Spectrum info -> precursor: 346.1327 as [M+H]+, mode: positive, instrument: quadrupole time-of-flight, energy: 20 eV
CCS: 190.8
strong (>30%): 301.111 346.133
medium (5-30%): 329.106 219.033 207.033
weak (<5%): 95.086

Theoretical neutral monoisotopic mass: 345.1244. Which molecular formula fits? C18H20ClN3O2. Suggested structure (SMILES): NC(=O)C1CCC(CNC(=O)c2ccc3ccc(Cl)cc3n2)CC1.
